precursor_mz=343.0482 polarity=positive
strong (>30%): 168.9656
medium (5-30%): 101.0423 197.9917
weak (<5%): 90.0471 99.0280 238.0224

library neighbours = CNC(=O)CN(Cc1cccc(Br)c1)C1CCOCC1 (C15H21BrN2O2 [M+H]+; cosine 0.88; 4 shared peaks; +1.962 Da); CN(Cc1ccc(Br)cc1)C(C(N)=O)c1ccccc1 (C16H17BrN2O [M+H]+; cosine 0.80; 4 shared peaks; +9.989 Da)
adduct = [M+H]+
formula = C14H19BrN2OS
fragments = 197.9917 C8H9BrN+, 168.9656 C7H6Br+, 101.0423 C5H9S+, 90.0471 C7H6+
smiles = NC(=O)CN(Cc1cccc(Br)c1)C1CCSCC1
instrument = Bruker timsTOF Pro 2
collision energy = 40 eV
ccs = 172.3
